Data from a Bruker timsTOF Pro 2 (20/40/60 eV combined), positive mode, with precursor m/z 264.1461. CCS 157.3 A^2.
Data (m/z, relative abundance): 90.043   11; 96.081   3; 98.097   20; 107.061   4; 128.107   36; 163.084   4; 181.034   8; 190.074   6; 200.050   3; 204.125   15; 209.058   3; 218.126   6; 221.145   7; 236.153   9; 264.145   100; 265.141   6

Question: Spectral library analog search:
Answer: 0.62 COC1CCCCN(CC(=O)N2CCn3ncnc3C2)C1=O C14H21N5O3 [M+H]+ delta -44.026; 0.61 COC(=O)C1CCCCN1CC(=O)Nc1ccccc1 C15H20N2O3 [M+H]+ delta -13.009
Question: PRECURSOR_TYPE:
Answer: [M+H-H2O]+
Question: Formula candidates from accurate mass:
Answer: C12H19N5O3 (+2.1 ppm), C10H24N3O4P (-3.8 ppm), C11H23NO7 (+6.9 ppm), C12H19F4N3 (-7.5 ppm); 12 CHNOPSFCl formulas within 10 ppm
Question: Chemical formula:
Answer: C12H19N5O3
Question: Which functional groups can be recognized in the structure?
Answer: amide; lactam; methoxy
Question: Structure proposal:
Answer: COC1CCCCN(CC(=O)Nc2ncn(C)n2)C1=O
